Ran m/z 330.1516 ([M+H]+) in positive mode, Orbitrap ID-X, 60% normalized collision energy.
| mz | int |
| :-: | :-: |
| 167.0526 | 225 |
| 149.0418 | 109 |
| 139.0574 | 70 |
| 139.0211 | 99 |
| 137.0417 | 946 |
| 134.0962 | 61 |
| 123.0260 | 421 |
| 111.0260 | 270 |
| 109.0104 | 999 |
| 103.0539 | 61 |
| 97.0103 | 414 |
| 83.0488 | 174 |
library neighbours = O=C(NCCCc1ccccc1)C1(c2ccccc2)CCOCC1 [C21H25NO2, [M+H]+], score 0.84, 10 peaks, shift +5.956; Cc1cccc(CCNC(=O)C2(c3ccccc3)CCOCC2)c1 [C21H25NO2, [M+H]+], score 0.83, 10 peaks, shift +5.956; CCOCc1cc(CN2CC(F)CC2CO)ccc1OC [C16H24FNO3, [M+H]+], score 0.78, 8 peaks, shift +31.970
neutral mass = 329.1449
candidate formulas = C11H27N3O4S2 (+0.1 ppm), C19H23NO2S (-1.9 ppm), C14H23F4NOS (+2.1 ppm), C13H29Cl2N3S (-4.9 ppm); 22 CHNOPSFCl formulas within 5 ppm
formula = C19H23NO2S
fragments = 137.0417 C8H9S+; 123.0260 C7H7S+; 111.0260 C6H7S+; 109.0104 C6H5S+; 97.0103 C5H5S+
rdbe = 9
smiles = O1CCC(C(=O)Nc2c(C)cc(C)cc2C)(c2cccs2)CC1
